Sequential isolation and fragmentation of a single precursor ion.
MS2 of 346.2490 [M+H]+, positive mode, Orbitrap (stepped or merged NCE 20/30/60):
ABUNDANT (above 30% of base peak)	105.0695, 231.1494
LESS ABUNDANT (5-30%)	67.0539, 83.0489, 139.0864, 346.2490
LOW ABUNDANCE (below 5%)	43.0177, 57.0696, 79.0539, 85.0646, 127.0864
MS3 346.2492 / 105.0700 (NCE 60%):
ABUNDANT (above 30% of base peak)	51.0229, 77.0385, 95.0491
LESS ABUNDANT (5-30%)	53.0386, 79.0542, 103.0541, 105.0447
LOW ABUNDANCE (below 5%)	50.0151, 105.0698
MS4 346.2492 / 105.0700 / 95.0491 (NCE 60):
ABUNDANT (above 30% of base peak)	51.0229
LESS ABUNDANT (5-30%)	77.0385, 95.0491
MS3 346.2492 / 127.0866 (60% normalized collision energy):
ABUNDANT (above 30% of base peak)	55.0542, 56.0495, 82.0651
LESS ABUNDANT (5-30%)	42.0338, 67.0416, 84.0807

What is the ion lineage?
C20H32N3O2+, minus C12H23N3O2 gives C8H9+
C20H32N3O2+, minus C14H21NO gives C6H11N2O+
1. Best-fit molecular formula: C20H31N3O2
2. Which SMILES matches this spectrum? CN(C(=O)NCC1CCN(CCc2ccccc2)C1)C1CCOCC1
